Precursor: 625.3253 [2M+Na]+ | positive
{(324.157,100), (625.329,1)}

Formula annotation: C18H23NO3. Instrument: Bruker timsTOF Pro 2. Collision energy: 20 eV. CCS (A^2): 250.8.
